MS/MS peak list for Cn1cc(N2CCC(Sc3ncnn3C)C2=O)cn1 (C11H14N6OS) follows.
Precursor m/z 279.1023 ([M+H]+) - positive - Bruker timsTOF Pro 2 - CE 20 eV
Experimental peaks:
strong (>30%): 164.0827 [C8H10N3O+] 196.0546 [C8H10N3OS+] 279.1028 [C11H15N6OS+]
medium (5-30%): 84.0559 [C3H6N3+] 116.0284 [C3H6N3S+]
weak (<5%): 110.0723 [C5H8N3+] 198.0498
